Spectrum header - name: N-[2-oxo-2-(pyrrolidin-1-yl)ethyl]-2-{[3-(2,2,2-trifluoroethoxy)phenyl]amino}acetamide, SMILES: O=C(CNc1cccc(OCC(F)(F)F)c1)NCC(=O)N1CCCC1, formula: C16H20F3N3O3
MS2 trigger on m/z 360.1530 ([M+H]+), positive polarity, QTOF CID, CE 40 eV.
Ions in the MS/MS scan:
(204.064 100)|(129.103 96)|(72.081 41)|(121.052 5)|(169.097 3)|(112.076 3)
